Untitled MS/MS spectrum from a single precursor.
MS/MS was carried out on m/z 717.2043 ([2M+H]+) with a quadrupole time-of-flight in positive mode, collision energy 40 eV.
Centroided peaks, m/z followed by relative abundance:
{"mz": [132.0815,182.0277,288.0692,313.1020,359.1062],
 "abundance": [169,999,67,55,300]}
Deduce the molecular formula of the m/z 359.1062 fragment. C18H19N2O4S+. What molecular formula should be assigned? C18H18N2O4S. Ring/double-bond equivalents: 11. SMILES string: CC(=O)NCc1ccc(C(=O)N2Cc3ccccc3CC2C(=O)O)s1. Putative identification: 2-[5-(acetamidomethyl)thiophene-2-carbonyl]-1,2,3,4-tetrahydroisoquinoline-3-carboxylic acid.
